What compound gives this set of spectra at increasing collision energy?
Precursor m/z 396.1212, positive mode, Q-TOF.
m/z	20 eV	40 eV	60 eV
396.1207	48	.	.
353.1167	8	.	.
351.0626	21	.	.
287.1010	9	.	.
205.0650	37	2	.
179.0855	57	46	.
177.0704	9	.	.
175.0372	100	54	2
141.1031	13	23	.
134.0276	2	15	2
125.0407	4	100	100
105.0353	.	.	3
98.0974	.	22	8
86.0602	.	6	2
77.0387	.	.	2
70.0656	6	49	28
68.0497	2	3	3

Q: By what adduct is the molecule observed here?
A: [M+H]+
Q: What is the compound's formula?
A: C15H20F3N3O4S
Q: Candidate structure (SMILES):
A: CCNS(=O)(=O)C1CCN(C(=O)NCc2ccc(OC(F)F)c(F)c2)C1
